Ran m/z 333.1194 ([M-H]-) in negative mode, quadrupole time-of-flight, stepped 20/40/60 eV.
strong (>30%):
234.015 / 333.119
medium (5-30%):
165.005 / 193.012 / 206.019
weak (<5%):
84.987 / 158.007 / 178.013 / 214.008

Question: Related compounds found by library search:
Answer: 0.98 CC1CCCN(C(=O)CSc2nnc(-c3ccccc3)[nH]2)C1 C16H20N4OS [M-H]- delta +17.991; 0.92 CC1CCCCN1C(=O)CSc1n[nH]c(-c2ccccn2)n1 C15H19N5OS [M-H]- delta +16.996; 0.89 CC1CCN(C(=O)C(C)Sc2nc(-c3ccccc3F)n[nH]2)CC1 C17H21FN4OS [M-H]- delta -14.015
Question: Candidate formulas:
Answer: C16H19FN4OS (+0.9 ppm), C15H24ClFN2OS (-4.5 ppm), C17H20FN2O2P (+6.1 ppm), C10H24ClFN4O3S (+7.5 ppm), C10H18N6O7 (+8.9 ppm); 65 CHNOPSFCl formulas within 10 ppm
Question: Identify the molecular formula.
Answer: C16H19FN4OS
Question: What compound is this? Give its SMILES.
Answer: C1CCCCCN1C(=O)CSc1nnc(-c2ccccc2F)[nH]1
